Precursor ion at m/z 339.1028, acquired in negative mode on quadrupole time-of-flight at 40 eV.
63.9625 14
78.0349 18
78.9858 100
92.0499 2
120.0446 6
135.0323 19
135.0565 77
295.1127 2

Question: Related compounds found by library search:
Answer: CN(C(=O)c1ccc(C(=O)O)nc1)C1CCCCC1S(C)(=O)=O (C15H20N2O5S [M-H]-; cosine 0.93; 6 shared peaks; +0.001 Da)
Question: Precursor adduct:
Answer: [M-H]-
Question: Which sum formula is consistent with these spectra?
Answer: C15H20N2O5S
Question: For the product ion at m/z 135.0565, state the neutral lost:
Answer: C8H12O4S
Question: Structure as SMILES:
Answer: CN(C(=O)c1cccc(C(=O)O)n1)C1CCCCC1S(C)(=O)=O
